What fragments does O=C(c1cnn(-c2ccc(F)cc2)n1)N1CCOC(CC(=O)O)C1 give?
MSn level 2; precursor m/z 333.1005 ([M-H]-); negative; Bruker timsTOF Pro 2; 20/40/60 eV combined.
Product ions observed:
110.0420	100
289.1113	55
333.1021	50
162.0477	48
135.0368	46
206.0372	39
249.0799	22
160.0323	9
115.0309	4
150.0725	3
